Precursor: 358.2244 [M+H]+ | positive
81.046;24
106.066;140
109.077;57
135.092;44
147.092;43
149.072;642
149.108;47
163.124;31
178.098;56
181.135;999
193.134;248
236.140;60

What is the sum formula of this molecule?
C19H27N5O2
Annotated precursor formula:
C19H28N5O2+
Can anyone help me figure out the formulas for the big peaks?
236.140 C12H18N3O2+, 193.134 C11H17N2O+, 181.135 C10H17N2O+, 178.098 C9H12N3O+, 149.108 C9H13N2+, 149.072 C8H9N2O+, 109.077 C6H9N2+, 106.066 C7H8N+
Which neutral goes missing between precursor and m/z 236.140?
C7H10N2
Best-matching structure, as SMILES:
c1cnn(CC)c1C1OCCCC1CNC(=O)NC(C)c1cccnc1
Which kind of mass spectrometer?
Bruker timsTOF Pro 2
Which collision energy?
40 eV
CCS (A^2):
180.2
